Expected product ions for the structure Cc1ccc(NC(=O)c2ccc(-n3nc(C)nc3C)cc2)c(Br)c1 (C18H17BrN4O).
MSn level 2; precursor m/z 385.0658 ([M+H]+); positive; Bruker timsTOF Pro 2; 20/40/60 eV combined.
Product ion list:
104.0499,20 = C7H6N+
131.0610,59
172.0877,87 = C10H10N3+
173.0956,999
305.1406,56 = C18H17N4O+
385.0667,930 = C18H18BrN4O+
